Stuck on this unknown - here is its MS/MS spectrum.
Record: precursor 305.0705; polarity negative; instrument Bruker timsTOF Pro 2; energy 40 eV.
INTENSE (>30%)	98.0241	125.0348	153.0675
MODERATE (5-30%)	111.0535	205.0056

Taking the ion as [M-H]-, the neutral mass is 305.0705 + 1.0073 = 306.0778 Da.
Of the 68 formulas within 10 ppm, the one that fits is C15H15ClN2O3 (+2.1 ppm, RDBE 9).
Identify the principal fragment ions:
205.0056 C11H6ClO2-, loss of C4H8N2O
153.0675 C7H9N2O2-, loss of C8H5ClO
125.0348 C5H5N2O2-, loss of C10H9ClO
98.0241 C4H4NO2-, loss of C11H10ClNO
Structural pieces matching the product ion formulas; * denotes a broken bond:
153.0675 *N(C1CC1)C1CC(=O)NC1=O
98.0241 *C1CC(=O)NC1=O
This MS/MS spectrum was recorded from O=C1CC(N(C(=O)Cc2ccc(Cl)cc2)C2CC2)C(=O)N1, which has the formula C15H15ClN2O3.
